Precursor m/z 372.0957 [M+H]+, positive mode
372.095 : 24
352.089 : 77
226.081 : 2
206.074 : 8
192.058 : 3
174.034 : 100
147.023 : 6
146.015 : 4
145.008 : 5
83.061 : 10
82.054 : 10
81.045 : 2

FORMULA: C16H19ClFN3O2S
SMILES: C1CN(S(=O)(=O)c2cn(C)cn2)CCC1(F)Cc1ccc(Cl)cc1
INSTRUMENT: Bruker timsTOF Pro 2
COLLISION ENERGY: 40 eV
CCS: 178.2
